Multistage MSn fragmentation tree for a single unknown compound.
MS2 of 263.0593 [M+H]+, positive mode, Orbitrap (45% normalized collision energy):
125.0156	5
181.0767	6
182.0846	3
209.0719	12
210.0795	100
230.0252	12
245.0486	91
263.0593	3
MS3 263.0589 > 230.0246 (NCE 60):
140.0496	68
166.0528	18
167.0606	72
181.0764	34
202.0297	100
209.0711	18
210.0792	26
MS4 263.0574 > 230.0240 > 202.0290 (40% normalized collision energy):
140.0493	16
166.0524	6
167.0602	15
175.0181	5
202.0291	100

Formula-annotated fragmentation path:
C13H12ClN2O2+ -(CH5O)-> C12H7ClN2O+ -(CO)-> C11H7ClN2+
FORMULA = C13H11ClN2O2
CLASS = Pyridinecarboxylic acids and derivatives
SMILES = Cc1c(Cl)cccc1Nc1ncccc1C(=O)O
NAME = Clonixin
